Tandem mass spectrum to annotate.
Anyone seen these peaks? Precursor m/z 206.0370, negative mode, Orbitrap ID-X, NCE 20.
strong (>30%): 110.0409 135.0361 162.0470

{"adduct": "[M-H]-", "precursor_ion": "C9H5FN3O2-", "fragments": "162.0470 C8H5FN3-", "formula": "C9H6FN3O2", "rdbe": "8", "smiles": "O=C(O)c1cnn(-c2ccc(F)cc2)n1"}
